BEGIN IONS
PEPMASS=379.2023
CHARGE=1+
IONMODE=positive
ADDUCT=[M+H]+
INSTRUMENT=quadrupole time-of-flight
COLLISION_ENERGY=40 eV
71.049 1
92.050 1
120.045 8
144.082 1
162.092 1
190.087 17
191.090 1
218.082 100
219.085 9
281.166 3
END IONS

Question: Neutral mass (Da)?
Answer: 378.1943
Question: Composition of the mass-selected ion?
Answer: C23H27N2O3+
Question: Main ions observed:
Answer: 218.082 C12H12NO3+, 190.087 C11H12NO2+, 120.045 C7H6NO+
Question: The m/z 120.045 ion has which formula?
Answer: C7H6NO+
Question: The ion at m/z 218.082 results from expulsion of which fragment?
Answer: C11H15N
Question: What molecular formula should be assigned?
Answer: C23H26N2O3
Question: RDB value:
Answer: 12
Question: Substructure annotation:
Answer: amide, benzene ring
Question: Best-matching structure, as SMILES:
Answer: Cc1cc(C)c2c(c1)CCN(C(=O)c1cccc(NC(=O)C3CCCO3)c1)C2
